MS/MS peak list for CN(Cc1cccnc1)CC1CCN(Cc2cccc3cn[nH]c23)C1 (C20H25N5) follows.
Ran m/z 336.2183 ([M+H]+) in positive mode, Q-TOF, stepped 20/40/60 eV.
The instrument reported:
77.039 <95> 92.051 <33> 94.065 <33> 103.054 <30> 104.051 <43> 131.061 <999> 206.166 <75> 224.121 <25> 336.219 <459>
